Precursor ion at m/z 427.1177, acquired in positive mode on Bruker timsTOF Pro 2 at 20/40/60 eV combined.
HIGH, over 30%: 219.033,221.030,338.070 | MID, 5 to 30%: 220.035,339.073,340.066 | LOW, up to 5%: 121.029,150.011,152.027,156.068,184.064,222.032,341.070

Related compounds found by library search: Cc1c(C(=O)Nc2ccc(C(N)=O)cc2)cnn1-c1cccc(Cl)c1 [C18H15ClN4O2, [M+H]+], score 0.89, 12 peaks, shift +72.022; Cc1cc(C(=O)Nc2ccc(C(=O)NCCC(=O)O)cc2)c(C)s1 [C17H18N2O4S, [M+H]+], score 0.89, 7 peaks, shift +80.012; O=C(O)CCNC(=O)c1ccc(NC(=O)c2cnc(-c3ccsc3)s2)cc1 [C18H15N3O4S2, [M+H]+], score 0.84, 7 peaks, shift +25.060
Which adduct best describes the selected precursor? [M+H]+
Possible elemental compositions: C13H25F2O11P (+0.4 ppm), C21H19ClN4O4 (+2.2 ppm), C15H26N2O8S2 (-6.2 ppm), C17H21F3O9 (-7.8 ppm), C20H24Cl2F4O (-8.5 ppm); 272 CHNOPSFCl formulas within 10 ppm
Neutral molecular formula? C21H19ClN4O4
Formula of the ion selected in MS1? C21H20ClN4O4+
Functional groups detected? ester; amide; methoxy; benzene ring; pyrazole; aryl chloride
Translate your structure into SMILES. COC(=O)CNC(=O)c1ccc(NC(=O)c2cnn(-c3cccc(Cl)c3)c2C)cc1
